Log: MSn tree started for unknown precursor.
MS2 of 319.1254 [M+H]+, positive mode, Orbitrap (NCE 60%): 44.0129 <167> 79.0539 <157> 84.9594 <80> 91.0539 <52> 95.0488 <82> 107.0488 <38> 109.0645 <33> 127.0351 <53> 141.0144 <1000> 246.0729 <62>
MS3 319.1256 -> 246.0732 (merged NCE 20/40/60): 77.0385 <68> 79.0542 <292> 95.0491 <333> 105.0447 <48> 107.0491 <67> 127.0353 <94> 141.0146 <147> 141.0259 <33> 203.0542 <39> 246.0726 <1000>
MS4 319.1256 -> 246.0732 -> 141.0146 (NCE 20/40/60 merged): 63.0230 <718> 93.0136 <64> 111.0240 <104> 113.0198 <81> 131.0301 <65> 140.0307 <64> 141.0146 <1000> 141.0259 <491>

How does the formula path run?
C17H17F2N2O2+ -(C3H7NO)-> C14H10F2NO+ -(C7H7N)-> C7H3F2O+
Q: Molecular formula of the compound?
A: C17H16F2N2O2
Q: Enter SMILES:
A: CCNC(=O)c1ccc(C)c(NC(=O)c2cccc(F)c2F)c1
